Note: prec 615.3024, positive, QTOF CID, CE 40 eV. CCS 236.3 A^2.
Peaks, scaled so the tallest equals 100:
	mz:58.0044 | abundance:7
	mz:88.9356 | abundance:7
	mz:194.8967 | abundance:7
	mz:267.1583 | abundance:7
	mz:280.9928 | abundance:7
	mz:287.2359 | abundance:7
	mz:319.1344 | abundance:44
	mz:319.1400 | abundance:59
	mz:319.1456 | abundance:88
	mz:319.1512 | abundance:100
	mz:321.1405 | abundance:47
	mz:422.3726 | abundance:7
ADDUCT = [2M+Na]+
NEUTRAL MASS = 296.1558
FORMULA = C15H24N2O2S
PRECURSOR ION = C30H48N4NaO4S2+
